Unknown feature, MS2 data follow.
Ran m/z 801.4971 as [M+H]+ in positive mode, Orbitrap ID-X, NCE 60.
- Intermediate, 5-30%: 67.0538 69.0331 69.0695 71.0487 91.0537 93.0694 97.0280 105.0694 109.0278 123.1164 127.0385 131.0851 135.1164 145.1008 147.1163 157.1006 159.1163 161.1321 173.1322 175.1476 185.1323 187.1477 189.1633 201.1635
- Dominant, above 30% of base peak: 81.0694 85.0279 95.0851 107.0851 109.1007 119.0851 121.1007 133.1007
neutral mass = 800.4922
precursor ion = C42H73O14+
fragments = 119.0851 C9H11+, 95.0851 C7H11+, 85.0279 C4H5O2+
formula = C42H72O14
rdbe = 7
class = Steroids and steroid derivatives
groups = alcohol, glycoside, steroid-type tetracycle
name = Mogroside IIA1
smiles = CC(CCC(OC1OC(COC2OC(CO)C(O)C(O)C2O)C(O)C(O)C1O)C(C)(C)O)C1CCC2(C)C3CC=C4C(CCC(O)C4(C)C)C3(C)C(O)CC12C
